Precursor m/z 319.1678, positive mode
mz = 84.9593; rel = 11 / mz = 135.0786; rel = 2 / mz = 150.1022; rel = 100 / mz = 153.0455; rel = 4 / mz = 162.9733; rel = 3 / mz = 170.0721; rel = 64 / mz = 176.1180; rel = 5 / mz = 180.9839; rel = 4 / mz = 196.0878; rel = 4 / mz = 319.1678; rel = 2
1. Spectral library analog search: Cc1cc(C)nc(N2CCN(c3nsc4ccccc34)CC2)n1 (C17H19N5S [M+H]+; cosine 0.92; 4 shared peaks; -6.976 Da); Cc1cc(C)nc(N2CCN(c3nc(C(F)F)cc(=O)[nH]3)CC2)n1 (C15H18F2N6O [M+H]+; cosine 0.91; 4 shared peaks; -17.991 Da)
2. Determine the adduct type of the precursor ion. [M+H]+
3. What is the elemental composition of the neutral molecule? C15H19FN6O
4. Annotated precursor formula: C15H20FN6O+
5. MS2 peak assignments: 196.0878 C9H11FN3O+; 176.1180 C10H14N3+; 170.0721 C7H9FN3O+; 153.0455 C7H6FN2O+; 150.1022 C8H12N3+
6. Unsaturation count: 9
7. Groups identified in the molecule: piperazine, pyrimidine, aryl fluoride
8. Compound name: 2-[4-(5-ethylpyrimidin-2-yl)piperazin-1-yl]-5-fluoro-6-methyl-3,4-dihydropyrimidin-4-one
9. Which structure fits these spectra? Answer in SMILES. n1cc(CC)cnc1N1CCN(c2nc(C)c(F)c(=O)[nH]2)CC1
10. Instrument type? Orbitrap ID-X
11. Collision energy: NCE 45%
